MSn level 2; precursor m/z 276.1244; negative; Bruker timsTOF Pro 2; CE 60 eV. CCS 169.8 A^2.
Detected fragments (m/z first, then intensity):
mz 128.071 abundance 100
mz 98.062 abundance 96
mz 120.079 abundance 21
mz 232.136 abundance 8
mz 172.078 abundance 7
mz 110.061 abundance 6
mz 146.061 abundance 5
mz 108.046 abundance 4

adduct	[M-H]-
neutral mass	277.1314
fragments	232.136 C14H18NO2-; 172.078 C11H10NO-; 146.061 C9H8NO-; 128.071 C6H10NO2-; 110.061 C6H8NO-; 108.046 C6H6NO-; 98.062 C5H8NO-
formula	C15H19NO4
smiles	Cc1cc(C)c(C(=O)O)cc1NC(=O)C1CCOCC1
